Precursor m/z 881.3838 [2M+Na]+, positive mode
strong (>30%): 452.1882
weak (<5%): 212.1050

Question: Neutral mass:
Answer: 429.1974
Question: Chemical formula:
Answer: C24H31NO4S
Question: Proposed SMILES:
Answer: Cc1cccc(C)c1OCC(=O)N(Cc1ccc(C(C)C)cc1)C1CCS(=O)(=O)C1
Question: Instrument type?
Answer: Bruker timsTOF Pro 2
Question: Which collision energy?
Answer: 20/40/60 eV combined
Question: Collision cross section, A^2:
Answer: 288.2
